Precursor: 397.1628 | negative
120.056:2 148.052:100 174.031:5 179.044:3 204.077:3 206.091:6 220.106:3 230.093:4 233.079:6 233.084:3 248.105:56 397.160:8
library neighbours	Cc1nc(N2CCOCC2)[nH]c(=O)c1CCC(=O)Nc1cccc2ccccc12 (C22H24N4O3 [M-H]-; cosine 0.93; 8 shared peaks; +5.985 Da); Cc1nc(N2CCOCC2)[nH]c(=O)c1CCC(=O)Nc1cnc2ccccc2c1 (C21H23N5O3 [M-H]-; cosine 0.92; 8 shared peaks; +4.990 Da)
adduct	[M-H]-
formula	C19H22N6O4
smiles	Cc1nc(N2CCOCC2)[nH]c(=O)c1CCC(=O)Nc1ccc2[nH]c(=O)[nH]c2c1
instrument	Bruker timsTOF Pro 2
collision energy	40 eV
ccs	204.3
